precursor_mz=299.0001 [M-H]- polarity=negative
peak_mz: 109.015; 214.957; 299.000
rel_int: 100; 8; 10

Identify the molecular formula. C10H9ClN4O3S
Major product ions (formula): 214.957 C8H4ClO3S-
Elucidated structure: c1cc(S(=O)(=O)CC(=O)Nc2ncn[nH]2)ccc1Cl
Which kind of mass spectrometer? Orbitrap ID-X
CE: NCE 20%
